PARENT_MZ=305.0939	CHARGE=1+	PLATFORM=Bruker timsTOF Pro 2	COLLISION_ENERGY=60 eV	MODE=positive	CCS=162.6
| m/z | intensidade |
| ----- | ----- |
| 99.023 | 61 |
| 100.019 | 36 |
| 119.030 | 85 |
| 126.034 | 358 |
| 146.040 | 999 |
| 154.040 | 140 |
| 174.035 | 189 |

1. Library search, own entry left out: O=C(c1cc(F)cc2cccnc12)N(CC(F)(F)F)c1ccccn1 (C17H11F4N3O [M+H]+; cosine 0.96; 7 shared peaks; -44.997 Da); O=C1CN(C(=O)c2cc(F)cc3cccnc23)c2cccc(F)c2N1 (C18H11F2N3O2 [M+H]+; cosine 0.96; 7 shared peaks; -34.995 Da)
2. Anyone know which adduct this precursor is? [M+H]+
3. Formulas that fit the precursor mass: C10H16F4N2O2S (-0.8 ppm), C9H21ClN2O5S (+2.1 ppm), C15H13FN2O4 (+2.3 ppm); 61 CHNOPSFCl formulas within 10 ppm
4. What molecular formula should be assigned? C15H13FN2O4
5. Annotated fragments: 174.035 C10H5FNO+; 146.040 C9H5FN+; 126.034 C9H4N+
6. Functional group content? carboxylic acid; amide; benzene ring; pyridine; morpholine; aryl fluoride
7. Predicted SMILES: O=C(O)C1COCCN1C(=O)c1cc(F)cc2cccnc12
8. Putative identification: 4-(6-fluoroquinoline-8-carbonyl)morpholine-3-carboxylic acid
